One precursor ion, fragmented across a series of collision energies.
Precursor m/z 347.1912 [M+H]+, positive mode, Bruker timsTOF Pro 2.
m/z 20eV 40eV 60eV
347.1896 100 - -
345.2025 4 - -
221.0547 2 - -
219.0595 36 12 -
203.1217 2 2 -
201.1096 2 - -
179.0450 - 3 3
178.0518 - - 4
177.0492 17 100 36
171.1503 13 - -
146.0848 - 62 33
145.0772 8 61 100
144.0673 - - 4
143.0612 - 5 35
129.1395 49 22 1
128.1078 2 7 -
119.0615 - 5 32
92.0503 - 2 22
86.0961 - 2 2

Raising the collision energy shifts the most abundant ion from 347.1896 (C18H27N4OS+) to 145.0772 (C9H9N2+).
{"fragments": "219.0595 C11H11N2OS+, 177.0492 C9H9N2S+, 171.1503 C9H19N2O+, 146.0848 C9H10N2+, 145.0772 C9H9N2+, 143.0612 C9H7N2+, 129.1395 C7H17N2+, 119.0615 C7H7N2+", "formula": "C18H26N4OS", "smiles": "CCN1CCCN(C(=O)CSC(C)c2nc3ccccc3[nH]2)CC1"}
